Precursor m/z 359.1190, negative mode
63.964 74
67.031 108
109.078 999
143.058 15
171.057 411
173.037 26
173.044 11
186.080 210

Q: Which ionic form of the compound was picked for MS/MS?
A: [M-H]-
Q: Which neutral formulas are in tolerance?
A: C17H20N4O3S (+1.8 ppm), C12H27Cl2N4O2P (+3.9 ppm), C15H17FN8S (-5.0 ppm), C13H26ClFN2O4S (-6.4 ppm), C15H19F3N4OS (+8.6 ppm); 97 CHNOPSFCl formulas within 10 ppm
Q: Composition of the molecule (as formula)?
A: C17H20N4O3S
Q: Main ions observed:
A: 186.080 C11H10N2O-; 171.057 C10H7N2O-; 109.078 C6H9N2-
Q: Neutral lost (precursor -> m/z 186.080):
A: C6H9N2O2S
Q: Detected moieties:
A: aniline nitrogen, sulfonamide, benzene ring, pyridine, imidazole
Q: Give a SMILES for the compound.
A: CCc1cc(=O)c2cc(NS(=O)(=O)c3cn(C(C)C)cn3)ccc2[nH]1
Q: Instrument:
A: Bruker timsTOF Pro 2
Q: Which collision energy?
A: 60 eV
Q: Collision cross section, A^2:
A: 178.0
